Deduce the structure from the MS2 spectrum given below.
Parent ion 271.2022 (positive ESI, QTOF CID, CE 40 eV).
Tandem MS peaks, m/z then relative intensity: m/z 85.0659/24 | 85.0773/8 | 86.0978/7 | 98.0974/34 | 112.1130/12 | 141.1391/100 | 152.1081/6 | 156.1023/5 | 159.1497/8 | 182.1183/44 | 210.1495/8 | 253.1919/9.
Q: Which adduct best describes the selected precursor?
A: [M+H]+
Q: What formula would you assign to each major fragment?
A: 182.1183 C10H16NO2+, 141.1391 C8H17N2+, 112.1130 C7H14N+, 98.0974 C6H12N+, 85.0659 C5H9O+
Q: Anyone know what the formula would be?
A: C14H26N2O3
Q: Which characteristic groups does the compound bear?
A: amide; alcohol; tertiary amine; piperazine
Q: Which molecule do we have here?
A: 2-methyl-1-[4-(oxane-4-carbonyl)piperazin-1-yl]propan-2-ol
Q: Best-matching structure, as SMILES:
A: CC(C)(O)CN1CCN(C(=O)C2CCOCC2)CC1
